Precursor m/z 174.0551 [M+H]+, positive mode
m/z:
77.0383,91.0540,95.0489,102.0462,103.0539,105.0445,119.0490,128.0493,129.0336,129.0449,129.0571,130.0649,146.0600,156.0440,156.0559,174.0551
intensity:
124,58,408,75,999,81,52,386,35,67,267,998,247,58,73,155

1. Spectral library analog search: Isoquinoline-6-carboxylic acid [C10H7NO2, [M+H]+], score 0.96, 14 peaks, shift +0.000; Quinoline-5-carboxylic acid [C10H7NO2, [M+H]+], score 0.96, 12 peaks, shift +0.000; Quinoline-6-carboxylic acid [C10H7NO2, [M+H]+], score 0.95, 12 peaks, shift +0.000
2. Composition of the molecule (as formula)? C10H7NO2
3. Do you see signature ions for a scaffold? 77.0383 = phenyl
4. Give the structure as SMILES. O=C(O)c1cccc2cnccc12
5. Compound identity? Isoquinoline-5-carboxylic acid
6. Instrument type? Orbitrap ID-X
7. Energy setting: NCE 60
